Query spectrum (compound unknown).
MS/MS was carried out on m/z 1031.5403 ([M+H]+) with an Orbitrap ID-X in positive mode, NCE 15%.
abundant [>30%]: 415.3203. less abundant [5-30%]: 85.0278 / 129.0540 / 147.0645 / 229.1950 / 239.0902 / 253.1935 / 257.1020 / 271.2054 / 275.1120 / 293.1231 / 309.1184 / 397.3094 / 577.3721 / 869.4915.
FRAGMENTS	869.4915 C45H73O16+, 577.3721 C33H53O8+, 147.0645 C6H11O4+, 129.0540 C6H9O3+, 85.0278 C4H5O2+
FORMULA	C51H82O21
CLASS	Lipids and lipid-like molecules > Steroids and steroid derivatives > Steroidal glycosides
NAME	Pseudoprotodioscin
SMILES	CC1=C(CCC(C)COC2OC(CO)C(O)C(O)C2O)OC2CC3C4CC=C5CC(OC6OC(CO)C(OC7OC(C)C(O)C(O)C7O)C(O)C6OC6OC(C)C(O)C(O)C6O)CCC5(C)C4CCC3(C)C12
